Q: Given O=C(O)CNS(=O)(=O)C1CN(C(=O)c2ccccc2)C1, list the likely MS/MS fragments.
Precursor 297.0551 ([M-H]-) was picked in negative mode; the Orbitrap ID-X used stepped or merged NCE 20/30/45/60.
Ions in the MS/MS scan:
41.9982/11.0 = CNO-
54.0345/3.6 = C3H4N-
63.9621/42.0 = O2S-
64.9700/11.1 = HO2S-
72.0089/22.4 = C2H2NO2-
74.0245/4.4 = C2H4NO2-
82.0295/4.6 = C4H4NO-
93.9968/10.5 = CH4NO2S-
120.0454/22.8 = C7H6NO-
133.0657/13.3 = C9H9O-
160.0769/100.0 = C10H10NO-
175.0878/4.9
224.0385/78.9 = C10H10NO3S-
239.0495/9.1 = C10H11N2O3S-
279.0442/7.4 = C12H11N2O4S-
297.0545/72.1 = C12H13N2O5S-
